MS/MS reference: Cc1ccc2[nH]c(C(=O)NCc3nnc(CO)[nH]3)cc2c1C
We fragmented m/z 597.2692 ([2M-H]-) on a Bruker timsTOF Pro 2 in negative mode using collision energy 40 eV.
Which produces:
TALL, > 30 %: [298.1309 [C15H16N5O2-]]
MEDIUM, 5–30 %: [187.0870 [C11H11N2O-]]
SHORT, ≤ 5 %: [199.0883 [C12H11N2O-] 268.1207 [C14H14N5O-]]
CCS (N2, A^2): 288.3
